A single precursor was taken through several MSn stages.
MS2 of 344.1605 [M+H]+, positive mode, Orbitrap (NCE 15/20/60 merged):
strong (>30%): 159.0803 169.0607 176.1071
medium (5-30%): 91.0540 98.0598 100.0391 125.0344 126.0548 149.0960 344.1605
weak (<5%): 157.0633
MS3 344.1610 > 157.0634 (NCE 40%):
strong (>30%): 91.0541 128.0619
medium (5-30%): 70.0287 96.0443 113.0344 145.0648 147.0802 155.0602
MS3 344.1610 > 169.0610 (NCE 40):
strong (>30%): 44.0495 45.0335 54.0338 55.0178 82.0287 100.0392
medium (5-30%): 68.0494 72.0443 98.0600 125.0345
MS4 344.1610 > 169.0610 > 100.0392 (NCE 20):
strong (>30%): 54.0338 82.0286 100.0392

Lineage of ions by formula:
C18H22N3O4+ -(C11H13NO)-> C7H9N2O3+
Which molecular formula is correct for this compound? C18H21N3O4
Putative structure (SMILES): c1(C(=O)NCc2cn(CCO)c(=O)[nH]c2=O)ccc2c(c1)CCCC2
